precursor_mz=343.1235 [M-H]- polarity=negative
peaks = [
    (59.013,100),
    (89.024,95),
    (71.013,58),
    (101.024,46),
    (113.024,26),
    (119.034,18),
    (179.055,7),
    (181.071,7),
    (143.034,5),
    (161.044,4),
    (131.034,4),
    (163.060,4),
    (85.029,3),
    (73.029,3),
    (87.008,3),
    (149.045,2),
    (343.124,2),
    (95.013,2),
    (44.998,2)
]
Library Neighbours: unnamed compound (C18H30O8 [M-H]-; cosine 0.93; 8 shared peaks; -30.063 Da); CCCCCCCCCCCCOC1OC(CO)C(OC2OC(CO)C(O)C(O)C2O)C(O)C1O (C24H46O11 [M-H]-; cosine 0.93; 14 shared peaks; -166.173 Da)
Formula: C12H24O11
Fragments: 113.024 C5H5O3-, 101.024 C4H5O3-, 89.024 C3H5O3-, 71.013 C3H3O2-, 59.013 C2H3O2-
Class: Fatty acyl glycosides
Np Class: Carbohydrates; Saccharides
Smiles: OCC(O)C(O)C(OC1OC(CO)C(O)C(O)C1O)C(O)CO
Reported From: Helianthus annuus
Instrument: Orbitrap ID-X
Collision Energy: NCE 30
